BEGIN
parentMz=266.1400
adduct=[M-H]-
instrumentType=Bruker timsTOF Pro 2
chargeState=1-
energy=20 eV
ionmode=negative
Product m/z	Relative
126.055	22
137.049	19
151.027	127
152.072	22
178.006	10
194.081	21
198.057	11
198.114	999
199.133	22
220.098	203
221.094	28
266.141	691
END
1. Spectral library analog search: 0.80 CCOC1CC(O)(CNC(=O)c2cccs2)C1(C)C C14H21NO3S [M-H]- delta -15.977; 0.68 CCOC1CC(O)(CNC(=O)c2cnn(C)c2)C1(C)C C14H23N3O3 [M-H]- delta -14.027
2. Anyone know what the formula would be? C14H21NO4
3. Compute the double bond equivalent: 5
4. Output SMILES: CCOC1CC(O)(CNC(=O)c2ccco2)C1(C)C
